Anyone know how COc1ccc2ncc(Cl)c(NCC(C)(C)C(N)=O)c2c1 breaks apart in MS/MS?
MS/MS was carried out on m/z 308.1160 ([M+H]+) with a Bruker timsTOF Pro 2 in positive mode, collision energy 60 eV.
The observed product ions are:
mass	abundance	label
151.0184	0.75
152.0159	0.25
166.0295	0.32	C11H4NO+
177.0219	0.35	C9H6ClN2+
178.0296	1.00
179.0223	0.48
190.0293	0.66
221.0477	0.26	C11H10ClN2O+
Collision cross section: 168.8
